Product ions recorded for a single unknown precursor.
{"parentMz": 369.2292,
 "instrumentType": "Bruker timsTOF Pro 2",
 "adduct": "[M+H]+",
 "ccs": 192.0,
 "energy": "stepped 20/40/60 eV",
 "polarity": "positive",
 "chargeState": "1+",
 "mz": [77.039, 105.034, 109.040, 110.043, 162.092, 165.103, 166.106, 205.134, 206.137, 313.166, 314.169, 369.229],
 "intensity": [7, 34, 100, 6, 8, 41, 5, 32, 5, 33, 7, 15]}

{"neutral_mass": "368.2212", "diagnostic_ions": "105.034 = benzoyl, 77.039 = phenyl", "formula": "C21H28N4O2", "groups": "amide; benzene ring; pyrazole", "smiles": "Cc1nn(C(C)(C)C)cc1C(=O)N1CCCN(C(=O)c2ccccc2)CC1"}
